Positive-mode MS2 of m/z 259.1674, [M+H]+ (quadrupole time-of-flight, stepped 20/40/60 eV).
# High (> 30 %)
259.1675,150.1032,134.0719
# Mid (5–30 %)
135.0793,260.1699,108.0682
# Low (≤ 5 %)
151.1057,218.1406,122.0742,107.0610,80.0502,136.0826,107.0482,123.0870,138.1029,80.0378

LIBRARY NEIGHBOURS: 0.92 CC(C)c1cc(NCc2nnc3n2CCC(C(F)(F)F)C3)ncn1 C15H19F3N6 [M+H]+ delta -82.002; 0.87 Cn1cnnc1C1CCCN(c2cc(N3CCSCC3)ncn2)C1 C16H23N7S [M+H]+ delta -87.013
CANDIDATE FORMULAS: C12H22F4O (-2.1 ppm), C13H18N6 (+3.2 ppm), C7H20F2N6O2 (-5.6 ppm), C17H22O2 (-7.2 ppm), C12H22N2O4 (+8.4 ppm); 9 CHNOPSFCl formulas within 10 ppm
FORMULA: C13H18N6
FRAGMENTS: 150.1032 C8H12N3+; 135.0793 C7H9N3+; 134.0719 C7H8N3+; 108.0682 C6H8N2+
GROUPS: pyrimidine
SMILES: Cc1nc(C2CN(c3cc(C(C)C)ncn3)C2)n[nH]1
